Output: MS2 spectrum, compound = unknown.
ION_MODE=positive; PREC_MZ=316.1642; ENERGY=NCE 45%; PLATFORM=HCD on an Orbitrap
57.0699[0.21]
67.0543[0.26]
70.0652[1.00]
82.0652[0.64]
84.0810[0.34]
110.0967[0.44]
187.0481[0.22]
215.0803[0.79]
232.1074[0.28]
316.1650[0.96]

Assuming [M+H]+, what neutral mass results? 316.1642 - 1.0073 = 315.1569 Da.
Mass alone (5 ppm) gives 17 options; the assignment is C15H20F3N3O, error +3.4 ppm, RDBE 6.
Peak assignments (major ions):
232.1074 C10H13F3N3+, loss of C5H8O
215.0803 C10H10F3N2+, loss of C5H11NO
187.0481 C8H6F3N2+, loss of C7H15NO
110.0967 C7H12N+, loss of C8H9F3N2O
84.0810 C5H10N+, loss of C10H11F3N2O
82.0652 C5H8N+, loss of C10H13F3N2O
70.0652 C4H8N+, loss of C11H13F3N2O; pyrrolinium (proline/pyrrolidine immonium)
67.0543 C5H7+, loss of C10H14F3N3O
57.0699 C4H9+, loss of C11H12F3N3O; butyl cation
Possible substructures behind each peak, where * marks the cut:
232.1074 *N1CCC(Nc2cc(C(F)(F)F)ccn2)C1
215.0803 *CCC(C*)Nc1cc(C(F)(F)F)ccn1
70.0652 *C1CCN(*)C1
The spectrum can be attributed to N-[1-(oxan-4-yl)pyrrolidin-3-yl]-4-(trifluoromethyl)pyridin-2-amine, C15H20F3N3O, FC(F)(F)c1ccnc(NC2CCN(C3CCOCC3)C2)c1.
